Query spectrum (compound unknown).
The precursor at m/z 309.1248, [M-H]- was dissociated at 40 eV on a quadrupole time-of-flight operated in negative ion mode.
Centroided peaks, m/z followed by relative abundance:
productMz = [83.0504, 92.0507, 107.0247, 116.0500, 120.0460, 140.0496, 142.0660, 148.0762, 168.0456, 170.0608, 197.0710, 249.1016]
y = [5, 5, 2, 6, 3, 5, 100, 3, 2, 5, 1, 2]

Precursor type [M-H]-; M(neutral) = 309.1248 + 1.0073 = 310.1321 Da.
40 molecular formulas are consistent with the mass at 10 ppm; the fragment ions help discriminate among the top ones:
C18H18N2O3 +1.1 ppm, 100%
C11H18N8OS -1.1 ppm, 99%
C12H19N6O2P +4.4 ppm, 100%
C11H15FN8O2 +6.1 ppm, 100%
C14H14N8O +9.7 ppm, 100%
In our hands C18H18N2O3 and C14H14N8O covered the product ions equally; we went with C18H18N2O3 (+1.1 ppm, RDBE 11).
Product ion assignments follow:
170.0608 C11H8NO-, loss of C7H9NO2
142.0660 C10H8N-, loss of C8H9NO3
140.0496 C10H6N-, loss of C8H11NO3
92.0507 C6H6N-, loss of C12H11NO3
83.0504 C5H7O-, loss of C13H10N2O2
Assign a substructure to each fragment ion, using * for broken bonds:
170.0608 *c1ccc(=O)n(-c2ccccc2)c1
92.0507 *NC1CC12CC(*)C2
83.0504 *CC1(*)CC(O)C1
Spectrum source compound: O=C(NC1CC12CC(O)C2)c1ccc(=O)n(-c2ccccc2)c1, C18H18N2O3.
